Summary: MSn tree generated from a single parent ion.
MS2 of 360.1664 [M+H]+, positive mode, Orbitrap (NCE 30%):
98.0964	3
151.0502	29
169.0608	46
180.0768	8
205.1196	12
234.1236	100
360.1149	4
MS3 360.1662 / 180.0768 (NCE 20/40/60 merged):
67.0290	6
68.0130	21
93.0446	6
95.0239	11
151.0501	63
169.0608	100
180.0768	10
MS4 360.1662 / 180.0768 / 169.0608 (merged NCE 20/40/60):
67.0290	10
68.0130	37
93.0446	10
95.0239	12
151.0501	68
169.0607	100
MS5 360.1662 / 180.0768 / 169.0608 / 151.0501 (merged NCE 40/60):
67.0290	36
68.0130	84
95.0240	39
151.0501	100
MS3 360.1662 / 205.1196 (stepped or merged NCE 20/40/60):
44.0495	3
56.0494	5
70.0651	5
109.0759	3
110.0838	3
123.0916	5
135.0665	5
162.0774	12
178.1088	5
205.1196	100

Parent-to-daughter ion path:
C17H22N5O4+, minus C9H12N2O2 gives C8H10N3O2+
From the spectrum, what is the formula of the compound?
C17H21N5O4
Enter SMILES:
COc1cncc(OC2CCCN(C(=O)c3cc4n(n3)CCCO4)C2)n1
